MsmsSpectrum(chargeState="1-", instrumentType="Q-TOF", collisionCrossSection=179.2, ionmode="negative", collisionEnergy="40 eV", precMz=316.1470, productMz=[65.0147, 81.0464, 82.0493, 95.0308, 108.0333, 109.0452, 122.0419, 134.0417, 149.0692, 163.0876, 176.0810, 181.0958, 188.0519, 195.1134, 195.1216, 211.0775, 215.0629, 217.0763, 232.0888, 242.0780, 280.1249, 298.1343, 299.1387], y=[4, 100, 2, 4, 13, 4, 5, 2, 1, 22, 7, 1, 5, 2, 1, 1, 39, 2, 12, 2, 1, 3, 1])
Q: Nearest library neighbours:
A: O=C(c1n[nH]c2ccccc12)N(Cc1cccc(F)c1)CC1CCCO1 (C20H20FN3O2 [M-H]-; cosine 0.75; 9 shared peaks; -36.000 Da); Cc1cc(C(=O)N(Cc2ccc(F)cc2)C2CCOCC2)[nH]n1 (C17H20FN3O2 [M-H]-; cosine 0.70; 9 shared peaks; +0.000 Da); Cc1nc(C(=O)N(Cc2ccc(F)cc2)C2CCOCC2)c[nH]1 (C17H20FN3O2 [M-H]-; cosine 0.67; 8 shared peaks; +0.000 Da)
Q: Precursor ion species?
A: [M-H]-
Q: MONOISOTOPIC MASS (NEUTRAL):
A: 317.1540
Q: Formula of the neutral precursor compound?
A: C17H20FN3O2
Q: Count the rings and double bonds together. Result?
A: 9
Q: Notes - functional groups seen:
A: amide, benzene ring, pyrazole, aryl fluoride
Q: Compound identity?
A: N-[(3-fluorophenyl)methyl]-3-methyl-N-[(oxolan-2-yl)methyl]-1H-pyrazole-5-carboxamide
Q: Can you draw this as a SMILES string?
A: Cc1cc(C(=O)N(Cc2cccc(F)c2)CC2CCCO2)[nH]n1
